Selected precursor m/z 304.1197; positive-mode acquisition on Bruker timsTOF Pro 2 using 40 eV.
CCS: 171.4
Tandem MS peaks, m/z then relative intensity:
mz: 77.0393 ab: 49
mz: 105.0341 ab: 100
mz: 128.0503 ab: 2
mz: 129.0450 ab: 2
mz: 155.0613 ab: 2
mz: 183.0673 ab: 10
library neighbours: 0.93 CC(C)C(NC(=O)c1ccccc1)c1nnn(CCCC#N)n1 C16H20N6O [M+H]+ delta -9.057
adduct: [M+H]+
neutral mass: 303.1120
candidate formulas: C17H13N5O (+1.4 ppm), C8H19ClFN5O4 (+4.8 ppm), C14H17N5OS (-9.8 ppm); 35 CHNOPSFCl formulas within 10 ppm
formula: C17H13N5O
fragments: 183.0673 C10H7N4+; 105.0341 C7H5O+; 77.0393 C6H5+
smiles: O=C(NCc1nc2c3ccccc3ncn2n1)c1ccccc1
